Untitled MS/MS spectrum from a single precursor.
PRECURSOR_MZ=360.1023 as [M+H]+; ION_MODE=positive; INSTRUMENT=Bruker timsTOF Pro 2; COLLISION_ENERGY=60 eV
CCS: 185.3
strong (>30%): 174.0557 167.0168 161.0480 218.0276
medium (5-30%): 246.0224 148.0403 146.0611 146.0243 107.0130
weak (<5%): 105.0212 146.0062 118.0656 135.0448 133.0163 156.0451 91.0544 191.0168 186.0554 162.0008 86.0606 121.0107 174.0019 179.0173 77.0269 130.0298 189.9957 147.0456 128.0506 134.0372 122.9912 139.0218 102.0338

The [M+H]+ assignment implies a neutral mass of 360.1023 - 1.0073 = 359.0950 Da.
Q: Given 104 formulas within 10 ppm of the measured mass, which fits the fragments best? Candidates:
C16H15FN5O2P +0.8 ppm, 98%
C10H17N9O2S2 +1.0 ppm, 100%
C15H11F2N7O2 +2.2 ppm, 98%
C17H17N3O4S +2.9 ppm, 100%
C13H17N3O9 -4.1 ppm, 97%
NOTE: C17H17N3O4S and C10H17N9O2S2 tie on coverage -> reporting C17H17N3O4S (+2.9 ppm, RDBE 11)
Assign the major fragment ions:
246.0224 C12H8NO3S+, loss of C5H10N2O
218.0276 C11H8NO2S+, loss of C6H10N2O2
146.0062 C8H4NS+, loss of C9H14N2O4
135.0448 C8H7O2+, loss of C9H11N3O2S
107.0130 C6H3O2+, loss of C11H15N3O2S
So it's CNC(=O)C1CN(C(=O)c2csc(-c3ccc4c(c3)OCCO4)n2)C1, which fits C17H17N3O4S.
